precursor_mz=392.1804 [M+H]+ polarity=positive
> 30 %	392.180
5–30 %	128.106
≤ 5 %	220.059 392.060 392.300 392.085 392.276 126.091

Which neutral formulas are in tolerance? C14H25F4N3O5 (+0.2 ppm), C20H26FN3O2S (+0.4 ppm), C21H30NO2PS (-0.9 ppm), C14H29Cl2F2N5O (+3.6 ppm); 48 CHNOPSFCl formulas within 5 ppm
Molecular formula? C20H26FN3O2S
Annotate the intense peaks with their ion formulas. 220.059 C12H11FNS+, 128.106 C7H14NO+
What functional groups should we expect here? amide; methoxy; tertiary amine; benzene ring; pyrrolidine; thiazole; aryl fluoride
Tentative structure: COCCN1CCC(NC(=O)C(C)(C)c2csc(-c3ccccc3F)n2)C1
Which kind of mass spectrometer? Orbitrap ID-X
Collision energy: 20% (normalized)
